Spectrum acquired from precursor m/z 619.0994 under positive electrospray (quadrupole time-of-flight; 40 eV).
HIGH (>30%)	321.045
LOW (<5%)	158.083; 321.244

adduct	[2M+Na]+
formula	C11H14N4O2S2
